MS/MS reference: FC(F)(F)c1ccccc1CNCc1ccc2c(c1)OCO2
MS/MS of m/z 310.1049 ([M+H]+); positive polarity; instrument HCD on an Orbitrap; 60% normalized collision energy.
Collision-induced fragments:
77.038/5 <C6H5+>,79.054/8 <C6H7+>,95.049/4 <C6H7O+>,105.033/4 <C7H5O+>,135.044/100 <C8H7O2+>
